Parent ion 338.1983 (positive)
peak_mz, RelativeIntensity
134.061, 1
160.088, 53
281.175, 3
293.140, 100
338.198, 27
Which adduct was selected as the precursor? [M+H]+. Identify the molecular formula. C19H23N5O. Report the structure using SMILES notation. O=C(c1ccc(NCc2cn3c(C)cc(C)nc3n2)cc1C)N(C)C. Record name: 4-[({5,7-dimethylimidazo[1,2-a]pyrimidin-2-yl}methyl)amino]-N,N,2-trimethylbenzamide. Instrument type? Bruker timsTOF Pro 2. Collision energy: 20 eV. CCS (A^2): 185.2.
